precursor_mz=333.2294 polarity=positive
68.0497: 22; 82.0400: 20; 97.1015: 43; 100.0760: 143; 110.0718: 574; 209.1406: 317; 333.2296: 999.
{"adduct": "[M+H]+", "formula": "C18H28N4O2", "groups": "amide, methoxy, pyrrolidine", "smiles": "COC1CC(c2nnc3n2CCC3)N(C(=O)C2CCCCCC2)C1", "instrument": "Bruker timsTOF Pro 2", "collision_energy": "stepped 20/40/60 eV", "ccs": "185.5"}
